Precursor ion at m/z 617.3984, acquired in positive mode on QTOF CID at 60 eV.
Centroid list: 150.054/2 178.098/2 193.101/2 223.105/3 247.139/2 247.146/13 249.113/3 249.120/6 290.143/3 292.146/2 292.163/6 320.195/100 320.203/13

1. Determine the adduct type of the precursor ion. [2M+Na]+
2. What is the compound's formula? C15H27N3O3
3. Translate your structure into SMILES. CCN(CC(=O)N1CCCC(O)(CC(=O)NC)C1)C1CC1
